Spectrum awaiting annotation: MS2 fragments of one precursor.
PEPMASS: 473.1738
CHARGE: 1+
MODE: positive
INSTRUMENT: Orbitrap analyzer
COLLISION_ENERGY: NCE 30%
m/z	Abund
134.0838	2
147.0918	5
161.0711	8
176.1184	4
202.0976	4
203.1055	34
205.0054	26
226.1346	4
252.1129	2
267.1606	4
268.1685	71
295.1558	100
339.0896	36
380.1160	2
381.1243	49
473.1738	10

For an [M+H]+ ion, the uncharged species has mass 473.1738 - 1.0073 = 472.1665 Da.
Neutral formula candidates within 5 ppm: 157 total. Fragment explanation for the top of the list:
C27H25ClN4O2 -0.2 ppm, 100%
C26H25N4O3P +0.2 ppm, 100%
C17H23ClF2N10O2 +0.7 ppm, 100%
C20H24F4N6OS -0.7 ppm, 100%
C22H22F2N6O4 -1.1 ppm, 100%
C27H25ClN4O2 and C26H25N4O3P tie on the fragments. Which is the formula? C27H25ClN4O2 (-0.2 ppm, RDBE 17).
Reading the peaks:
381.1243 C21H20ClN3O2+, loss of C6H6N
339.0896 C19H16ClN2O2+, loss of C8H10N2
295.1558 C17H19N4O+, loss of C10H7ClO
205.0054 C11H6ClO2+, loss of C16H20N4
147.0918 C9H11N2+, loss of C18H15ClN2O2
Fragment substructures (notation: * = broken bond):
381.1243 *N(C(=O)c1ccc(-c2ccc(Cl)cc2)o1)c1ccc(N2CCNCC2)cc1
295.1558 *C(=O)N(Cc1ccccn1)c1ccc(N2CCNCC2)cc1
205.0054 *C(=O)c1ccc(-c2ccc(Cl)cc2)o1
Final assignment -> MK2-IN-1, C27H25ClN4O2, O=C(c1ccc(-c2ccc(Cl)cc2)o1)N(Cc1ccccn1)c1ccc(N2CCNCC2)cc1
Class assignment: Anilides
